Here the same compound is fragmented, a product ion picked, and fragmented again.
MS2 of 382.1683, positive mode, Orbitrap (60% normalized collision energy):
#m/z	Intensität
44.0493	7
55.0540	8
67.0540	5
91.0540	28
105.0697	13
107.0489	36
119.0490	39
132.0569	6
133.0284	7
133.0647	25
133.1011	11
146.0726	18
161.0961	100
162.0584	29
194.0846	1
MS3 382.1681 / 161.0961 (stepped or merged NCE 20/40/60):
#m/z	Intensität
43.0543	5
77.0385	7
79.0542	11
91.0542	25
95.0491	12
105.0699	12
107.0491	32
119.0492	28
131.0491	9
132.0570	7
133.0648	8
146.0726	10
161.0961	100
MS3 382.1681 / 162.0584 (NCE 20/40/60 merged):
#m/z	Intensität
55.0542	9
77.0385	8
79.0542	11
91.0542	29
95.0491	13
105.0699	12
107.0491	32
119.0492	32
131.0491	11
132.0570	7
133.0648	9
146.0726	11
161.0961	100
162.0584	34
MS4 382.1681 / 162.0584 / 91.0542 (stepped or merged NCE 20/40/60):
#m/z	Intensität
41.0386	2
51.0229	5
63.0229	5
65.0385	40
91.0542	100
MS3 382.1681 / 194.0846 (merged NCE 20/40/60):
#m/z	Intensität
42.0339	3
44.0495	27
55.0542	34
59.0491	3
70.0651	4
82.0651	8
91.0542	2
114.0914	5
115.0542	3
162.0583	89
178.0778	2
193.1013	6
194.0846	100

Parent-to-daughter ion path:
C19H28NO5S+, minus C8H15NO4S gives C11H13O+
C19H28NO5S+, minus C13H16O3 gives C6H12NO2S+
C19H28NO5S+, minus C12H12O2 gives C7H16NO3S+
Adduct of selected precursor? [M+H]+
Predicted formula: C19H27NO5S
Give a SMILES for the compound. COCCN(C(=O)C1CC(C)(C)Oc2ccccc21)C1CCS(=O)(=O)C1
